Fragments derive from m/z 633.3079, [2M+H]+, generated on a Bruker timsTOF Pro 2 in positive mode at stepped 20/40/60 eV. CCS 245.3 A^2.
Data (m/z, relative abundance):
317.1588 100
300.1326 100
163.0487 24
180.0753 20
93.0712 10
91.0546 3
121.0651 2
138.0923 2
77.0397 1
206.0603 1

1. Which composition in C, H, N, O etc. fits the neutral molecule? C14H19F3N4O
2. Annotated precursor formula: C28H39F6N8O2+
3. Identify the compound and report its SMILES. Cn1nc(CNC(=O)C2CC3CC(N)C3C2)cc1C(F)(F)F
